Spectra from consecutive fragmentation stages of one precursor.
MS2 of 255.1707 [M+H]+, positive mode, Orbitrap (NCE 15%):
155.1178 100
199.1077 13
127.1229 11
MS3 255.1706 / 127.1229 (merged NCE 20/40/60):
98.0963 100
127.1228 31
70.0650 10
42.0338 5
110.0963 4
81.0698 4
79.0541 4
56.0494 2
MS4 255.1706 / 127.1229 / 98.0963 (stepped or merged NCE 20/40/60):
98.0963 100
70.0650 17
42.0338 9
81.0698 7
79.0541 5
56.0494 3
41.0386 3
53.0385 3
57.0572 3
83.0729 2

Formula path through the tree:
C13H23N2O3+, minus C6H8O3 gives C7H15N2+, minus CH3N gives C6H12N+
{"formula": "C13H22N2O3", "smiles": "C1CCCC2(CCNC2=O)N1C(=O)OC(C)(C)C"}
